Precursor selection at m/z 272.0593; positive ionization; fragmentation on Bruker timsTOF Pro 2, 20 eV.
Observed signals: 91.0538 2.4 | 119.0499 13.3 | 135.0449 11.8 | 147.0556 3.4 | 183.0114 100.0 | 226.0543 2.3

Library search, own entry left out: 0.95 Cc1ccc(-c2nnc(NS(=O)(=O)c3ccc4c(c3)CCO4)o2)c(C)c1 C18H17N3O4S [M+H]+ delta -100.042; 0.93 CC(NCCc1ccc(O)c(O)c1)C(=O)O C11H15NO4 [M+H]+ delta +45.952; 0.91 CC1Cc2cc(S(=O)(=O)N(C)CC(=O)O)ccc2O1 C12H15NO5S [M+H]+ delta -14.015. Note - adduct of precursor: [M+H]+. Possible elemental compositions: C11H13NO5S (+2.1 ppm), C8H12ClF2N3O3 (-5.5 ppm), C8H11F2NO7 (+6.1 ppm), C9H10FN5O2S (-7.0 ppm); 31 CHNOPSFCl formulas within 10 ppm. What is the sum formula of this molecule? C11H13NO5S. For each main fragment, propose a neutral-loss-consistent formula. 183.0114 C8H7O3S+, 119.0499 C8H7O+. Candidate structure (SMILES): CN(CC(=O)O)S(=O)(=O)c1ccc2c(c1)CCO2.
